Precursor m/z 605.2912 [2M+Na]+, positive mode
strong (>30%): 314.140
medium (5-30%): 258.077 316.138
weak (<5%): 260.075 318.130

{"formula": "C13H25NO4S", "fragments": "314.140 C13H25NNaO4S+; 258.077 C9H17NNaO4S+", "rdbe": "2", "groups": "amide; sulfone; alcohol", "smiles": "CC(C)(C)S(=O)(=O)CCNC(=O)C1(O)CCCCC1", "instrument": "Bruker timsTOF Pro 2", "collision_energy": "40 eV", "ccs": "237.9"}
